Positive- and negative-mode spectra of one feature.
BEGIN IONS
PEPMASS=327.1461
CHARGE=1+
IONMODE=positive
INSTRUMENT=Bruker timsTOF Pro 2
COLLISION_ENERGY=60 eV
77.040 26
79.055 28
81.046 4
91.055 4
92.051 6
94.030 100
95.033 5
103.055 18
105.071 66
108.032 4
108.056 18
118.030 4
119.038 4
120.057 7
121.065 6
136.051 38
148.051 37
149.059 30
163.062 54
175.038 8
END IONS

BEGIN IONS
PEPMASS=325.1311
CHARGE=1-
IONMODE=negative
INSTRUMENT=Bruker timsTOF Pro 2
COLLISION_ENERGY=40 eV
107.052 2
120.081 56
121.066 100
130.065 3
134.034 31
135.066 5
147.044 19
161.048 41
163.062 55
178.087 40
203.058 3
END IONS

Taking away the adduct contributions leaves 326.1388 from 327.1461 as [M+H]+, 326.1384 from 325.1311 as [M-H]-.
Which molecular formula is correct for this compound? C17H18N4O3
MS2 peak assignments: from the [M-H]- precursor, 178.087 C10H12NO2-, 163.062 C7H7N4O-, 161.048 C7H5N4O-, 121.066 C8H9O-, 120.081 C8H10N-
Which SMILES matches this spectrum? Cc1cccc(C)c1OCC(=O)NCc1nc(-c2ccco2)n[nH]1
